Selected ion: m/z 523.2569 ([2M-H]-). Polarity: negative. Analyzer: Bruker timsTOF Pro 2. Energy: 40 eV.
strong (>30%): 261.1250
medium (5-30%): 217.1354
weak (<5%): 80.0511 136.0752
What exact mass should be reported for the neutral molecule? 262.1317. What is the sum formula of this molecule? C14H18N2O3. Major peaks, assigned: 261.1250 C14H17N2O3-; 217.1354 C13H17N2O-. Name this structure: 6-(1-methyl-1H-pyrrole-2-carbonyl)-6-azaspiro[2.5]octane-1-carboxylic acid. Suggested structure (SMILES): Cn1cccc1C(=O)N1CCC2(CC1)CC2C(=O)O.
